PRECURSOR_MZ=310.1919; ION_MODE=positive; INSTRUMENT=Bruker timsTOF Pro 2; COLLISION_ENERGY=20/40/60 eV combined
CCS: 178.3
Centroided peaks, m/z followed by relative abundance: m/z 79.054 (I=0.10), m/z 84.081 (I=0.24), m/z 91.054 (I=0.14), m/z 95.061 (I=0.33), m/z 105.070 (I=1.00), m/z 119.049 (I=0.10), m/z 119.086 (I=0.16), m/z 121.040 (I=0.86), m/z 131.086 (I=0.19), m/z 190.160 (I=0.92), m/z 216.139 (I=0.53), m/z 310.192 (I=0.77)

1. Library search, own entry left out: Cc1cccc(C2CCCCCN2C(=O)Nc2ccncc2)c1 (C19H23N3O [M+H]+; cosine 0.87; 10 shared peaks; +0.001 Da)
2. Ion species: [M+H]+
3. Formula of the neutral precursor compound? C19H23N3O
4. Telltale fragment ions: 91.054 = benzyl/tropylium; 84.081 = tetrahydropyridinium (piperidine type)
5. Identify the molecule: 3-methyl-2-(4-methylphenyl)-N-(pyridin-4-yl)piperidine-1-carboxamide
6. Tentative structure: Cc1ccc(C2C(C)CCCN2C(=O)Nc2ccncc2)cc1
